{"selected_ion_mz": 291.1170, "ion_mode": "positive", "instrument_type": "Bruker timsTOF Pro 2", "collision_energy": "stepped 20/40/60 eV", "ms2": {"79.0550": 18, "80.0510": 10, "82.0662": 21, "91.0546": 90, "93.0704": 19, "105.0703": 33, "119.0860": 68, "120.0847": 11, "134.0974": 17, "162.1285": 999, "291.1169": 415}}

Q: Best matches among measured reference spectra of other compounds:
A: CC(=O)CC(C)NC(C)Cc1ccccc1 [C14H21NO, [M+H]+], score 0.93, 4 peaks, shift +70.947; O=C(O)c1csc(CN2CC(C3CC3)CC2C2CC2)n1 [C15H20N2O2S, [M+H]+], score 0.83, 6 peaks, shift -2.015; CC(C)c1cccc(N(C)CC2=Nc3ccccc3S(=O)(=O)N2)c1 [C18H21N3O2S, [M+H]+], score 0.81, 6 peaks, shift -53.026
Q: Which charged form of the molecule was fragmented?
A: [M+H]+
Q: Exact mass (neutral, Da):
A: 290.1089
Q: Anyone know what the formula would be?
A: C15H18N2O2S
Q: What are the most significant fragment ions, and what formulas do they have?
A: 162.1285 C11H16N+; 119.0860 C9H11+; 105.0703 C8H9+; 91.0546 C7H7+
Q: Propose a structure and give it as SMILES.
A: O=C(O)c1csc(CN2CC3C4C=CC(CC4)C3C2)n1
Q: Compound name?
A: 2-({4-azatricyclo[5.2.2.0,2,6]undec-8-en-4-yl}methyl)-1,3-thiazole-4-carboxylic acid
